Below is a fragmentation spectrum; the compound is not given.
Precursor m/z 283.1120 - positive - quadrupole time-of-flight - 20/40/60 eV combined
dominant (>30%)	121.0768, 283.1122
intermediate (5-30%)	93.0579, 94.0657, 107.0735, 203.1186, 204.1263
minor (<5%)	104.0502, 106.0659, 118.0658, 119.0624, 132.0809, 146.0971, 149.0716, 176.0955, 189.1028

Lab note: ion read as [M+H]+, so M = 283.1120 - 1.0073 = 282.1047 Da.
Candidates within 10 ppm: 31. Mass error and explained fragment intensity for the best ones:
C10H19FN2O4S -0.8 ppm, 99%
C13H18N2O3S +3.2 ppm, 100%
C9H17F2N4O2P -3.5 ppm, 99%
C11H15FN6S -5.6 ppm, 100%
C10H16F2N2O5 +7.1 ppm, 99%
Same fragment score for C13H18N2O3S and C11H15FN6S; reported formula C13H18N2O3S (error +3.2 ppm, RDBE 6).
Candidate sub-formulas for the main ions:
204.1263 C12H16N2O+, loss of CH3O2S
203.1186 C12H15N2O+, loss of CH4O2S
121.0768 C7H9N2+, loss of C6H10O3S
107.0735 C7H9N+, loss of C6H10NO3S
106.0659 C7H8N+, loss of C6H11NO3S
94.0657 C6H8N+, loss of C7H11NO3S
93.0579 C6H7N+, loss of C7H12NO3S
Bond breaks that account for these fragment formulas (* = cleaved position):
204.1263 *C1(C(=O)NCc2ccncc2C)CCC1
203.1186 *C1(C(=O)NCc2ccncc2C)CCC1
121.0768 *NCc1ccncc1C
107.0735 *Cc1ccncc1C
Final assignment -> 1-methanesulfonyl-N-[(3-methylpyridin-4-yl)methyl]cyclobutane-1-carboxamide, C13H18N2O3S, Cc1cnccc1CNC(=O)C1(S(C)(=O)=O)CCC1
Exact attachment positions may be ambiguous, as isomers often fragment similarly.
